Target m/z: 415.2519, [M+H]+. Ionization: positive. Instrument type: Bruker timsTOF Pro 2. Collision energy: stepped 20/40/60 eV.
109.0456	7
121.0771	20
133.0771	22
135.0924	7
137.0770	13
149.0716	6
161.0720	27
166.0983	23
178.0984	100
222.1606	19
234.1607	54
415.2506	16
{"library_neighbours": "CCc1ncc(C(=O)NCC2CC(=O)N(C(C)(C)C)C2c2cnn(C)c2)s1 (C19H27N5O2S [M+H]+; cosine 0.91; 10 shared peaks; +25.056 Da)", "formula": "C23H31FN4O2", "fragments": "234.1607 C13H20N3O+; 222.1606 C12H20N3O+; 137.0770 C9H10F+", "smiles": "C1C(=O)N(C(C)(C)C)C(c2cnn(C)c2)C1CNC(=O)C(C)(C)c1cccc(F)c1"}
